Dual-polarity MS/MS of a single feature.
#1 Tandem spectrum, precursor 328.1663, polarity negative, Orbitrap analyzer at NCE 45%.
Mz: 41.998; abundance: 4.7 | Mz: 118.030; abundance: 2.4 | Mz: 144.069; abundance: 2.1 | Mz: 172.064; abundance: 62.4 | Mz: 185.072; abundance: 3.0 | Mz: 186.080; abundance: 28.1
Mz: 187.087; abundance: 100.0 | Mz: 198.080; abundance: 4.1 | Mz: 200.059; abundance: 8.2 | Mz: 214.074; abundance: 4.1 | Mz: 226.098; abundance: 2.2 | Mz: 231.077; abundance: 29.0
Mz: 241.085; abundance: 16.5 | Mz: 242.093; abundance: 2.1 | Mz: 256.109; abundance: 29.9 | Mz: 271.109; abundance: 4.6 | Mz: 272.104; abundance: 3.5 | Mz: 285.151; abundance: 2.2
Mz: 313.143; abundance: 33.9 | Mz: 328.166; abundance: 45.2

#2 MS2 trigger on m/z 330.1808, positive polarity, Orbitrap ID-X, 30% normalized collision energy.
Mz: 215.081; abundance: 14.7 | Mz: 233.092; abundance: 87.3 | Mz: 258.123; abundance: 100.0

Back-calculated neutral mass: 329.1736 from 328.1663 as [M-H]-; 329.1735 from 330.1808 as [M+H]+.
- Anyone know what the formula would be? C18H23N3O3
- Peak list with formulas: from the [M+H]+ precursor, 258.123 C14H16N3O2+; 215.081 C12H11N2O2+
- What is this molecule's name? 4-[2-(3-methoxyphenyl)-5-methyl-1H-imidazole-4-carbonyl]-3,3-dimethylmorpholine
- Canonical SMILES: COc1cccc(-c2nc(C(=O)N3CCOCC3(C)C)c(C)[nH]2)c1
